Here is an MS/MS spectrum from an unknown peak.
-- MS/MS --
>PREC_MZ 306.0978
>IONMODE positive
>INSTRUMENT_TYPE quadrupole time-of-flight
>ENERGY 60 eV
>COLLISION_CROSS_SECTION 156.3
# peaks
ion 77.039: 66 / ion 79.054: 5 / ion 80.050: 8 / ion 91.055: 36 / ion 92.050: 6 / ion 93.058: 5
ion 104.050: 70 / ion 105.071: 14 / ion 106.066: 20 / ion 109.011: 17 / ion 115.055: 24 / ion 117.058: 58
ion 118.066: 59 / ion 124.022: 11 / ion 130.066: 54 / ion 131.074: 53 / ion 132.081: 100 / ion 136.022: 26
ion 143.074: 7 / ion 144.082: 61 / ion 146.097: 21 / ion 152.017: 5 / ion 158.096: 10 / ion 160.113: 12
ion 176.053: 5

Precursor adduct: [M+H]+. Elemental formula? C13H17F2NO3S. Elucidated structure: CC1(C)CN(c2ccccc2S(=O)(=O)C(F)F)CCO1.
